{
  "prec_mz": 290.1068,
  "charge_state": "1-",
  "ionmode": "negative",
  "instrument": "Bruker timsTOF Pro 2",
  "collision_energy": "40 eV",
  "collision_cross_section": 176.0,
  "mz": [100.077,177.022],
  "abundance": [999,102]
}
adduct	[M-H]-
candidate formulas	C8H17F4N5S (0.0 ppm), C10H15F2N5O3 (-0.8 ppm), C15H18ClN3O (+0.8 ppm), C8H15ClFN9 (+6.1 ppm), C16H13N5O (+7.1 ppm); 27 CHNOPSFCl formulas within 10 ppm
formula	C15H18ClN3O
fragments	177.022 C9H6ClN2-; 100.077 C5H10NO-
groups	amide, benzene ring, imidazole, aryl chloride
smiles	CC(C)(C)C(=O)NCc1nc(-c2ccc(Cl)cc2)c[nH]1
